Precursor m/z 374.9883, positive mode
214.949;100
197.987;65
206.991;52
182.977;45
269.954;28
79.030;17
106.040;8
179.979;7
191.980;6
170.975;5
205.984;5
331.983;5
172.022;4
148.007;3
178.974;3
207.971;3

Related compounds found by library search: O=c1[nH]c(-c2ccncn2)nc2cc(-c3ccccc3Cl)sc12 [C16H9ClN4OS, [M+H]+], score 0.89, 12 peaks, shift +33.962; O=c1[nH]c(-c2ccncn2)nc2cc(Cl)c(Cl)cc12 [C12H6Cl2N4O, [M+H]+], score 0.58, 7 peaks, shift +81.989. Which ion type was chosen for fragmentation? [M+H]+. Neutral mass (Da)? 373.9796. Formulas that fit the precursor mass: C15H10F3O2PS2 (-0.5 ppm), C16H8Cl2N4OS (+3.8 ppm), C18H11ClO3S2 (-7.5 ppm), C13H5ClF6O4 (+7.9 ppm); 178 CHNOPSFCl formulas within 10 ppm. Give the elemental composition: C16H8Cl2N4OS. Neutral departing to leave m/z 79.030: C12H6Cl2N2OS. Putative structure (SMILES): O=c1[nH]c(-c2ncccn2)nc2cc(-c3ccc(Cl)cc3Cl)sc12. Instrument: Bruker timsTOF Pro 2. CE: 60 eV. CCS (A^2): 183.2.
